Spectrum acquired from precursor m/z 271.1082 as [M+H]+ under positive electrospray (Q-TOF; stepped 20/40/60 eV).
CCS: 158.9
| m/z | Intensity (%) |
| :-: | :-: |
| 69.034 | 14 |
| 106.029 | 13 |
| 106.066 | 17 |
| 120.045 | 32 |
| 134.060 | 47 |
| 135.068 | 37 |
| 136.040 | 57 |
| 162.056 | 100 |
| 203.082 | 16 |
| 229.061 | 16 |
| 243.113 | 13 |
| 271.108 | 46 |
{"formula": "C15H14N2O3", "smiles": "O1CCN(C(=O)c2cc(C3CC3)on2)c2ccccc21"}
